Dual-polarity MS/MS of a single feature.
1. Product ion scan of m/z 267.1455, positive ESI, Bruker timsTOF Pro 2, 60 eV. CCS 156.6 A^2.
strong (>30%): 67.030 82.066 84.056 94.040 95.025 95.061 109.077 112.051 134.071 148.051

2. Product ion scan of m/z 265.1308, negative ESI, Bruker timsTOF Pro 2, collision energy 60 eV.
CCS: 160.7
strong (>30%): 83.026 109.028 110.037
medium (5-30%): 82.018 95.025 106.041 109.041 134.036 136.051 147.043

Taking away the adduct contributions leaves 266.1382 from 267.1455 as [M+H]+; 266.1381 from 265.1308 as [M-H]-.
- What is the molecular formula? C12H18N4O3
- Which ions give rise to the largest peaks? from the [M-H]- precursor, 136.051 C6H6N3O-, 134.036 C6H4N3O-, 110.037 C4H4N3O-, 106.041 C5H4N3-, 95.025 C4H3N2O-
- Can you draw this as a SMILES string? CC1NC(=O)CCC1Nc1cncc(OCCO)n1
